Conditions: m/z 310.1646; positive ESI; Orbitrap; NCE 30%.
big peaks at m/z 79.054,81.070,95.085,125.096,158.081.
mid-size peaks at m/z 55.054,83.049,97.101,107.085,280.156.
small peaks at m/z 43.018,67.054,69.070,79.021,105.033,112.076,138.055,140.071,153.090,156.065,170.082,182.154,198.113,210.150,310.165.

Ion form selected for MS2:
[M+H]+
Possible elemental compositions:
C16H23NO5 (-1.0 ppm), C10H24N5O4P (+2.4 ppm), C17H24FNOS (+3.4 ppm), C17H27NS2 (-3.8 ppm); 11 CHNOPSFCl formulas within 5 ppm
Elemental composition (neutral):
C16H23NO5
Tentative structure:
O=C(O)C12COCC1CN(C(=O)C1(C3CC3)CCOCC1)C2
